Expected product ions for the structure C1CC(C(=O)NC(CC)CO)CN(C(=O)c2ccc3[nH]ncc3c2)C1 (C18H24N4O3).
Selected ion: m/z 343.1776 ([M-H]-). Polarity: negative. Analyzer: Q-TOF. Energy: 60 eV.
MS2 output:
- 112.039 -> 52 [C5H6NO2-]
- 116.039 -> 999 [C7H4N2-]
- 117.046 -> 986 [C7H5N2-]
- 142.041 -> 168 [C8H4N3-]
- 160.052 -> 151 [C8H6N3O-]
- 172.051 -> 530 [C9H6N3O-]
- 186.068 -> 310 [C10H8N3O-]
- 226.100 -> 59 [C13H12N3O-]
Ion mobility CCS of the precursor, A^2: 177.8
